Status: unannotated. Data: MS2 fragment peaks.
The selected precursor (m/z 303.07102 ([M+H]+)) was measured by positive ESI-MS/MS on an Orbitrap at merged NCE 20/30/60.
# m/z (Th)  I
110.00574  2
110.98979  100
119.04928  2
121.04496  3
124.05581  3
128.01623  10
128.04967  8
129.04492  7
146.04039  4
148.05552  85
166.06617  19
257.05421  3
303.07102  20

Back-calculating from [M+H]+, 303.07102 - 1.0073 yields a neutral mass of 302.0637 Da.
29 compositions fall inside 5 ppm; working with C14H11FN4OS (-0.1 ppm; RDBE 11).
Explained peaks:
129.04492 C8H5N2+, loss of C6H7FN2OS
128.01623 C5H6NOS+, loss of C9H6FN3
110.98979 C5H3OS+, loss of C9H9FN4
Substructure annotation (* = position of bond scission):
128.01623 *NC(=O)c1cccs1
110.98979 *C(=O)c1cccs1
Solution: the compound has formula C14H11FN4OS and SMILES O=C(NCc1cn(-c2ccc(F)cc2)nn1)c1cccs1.
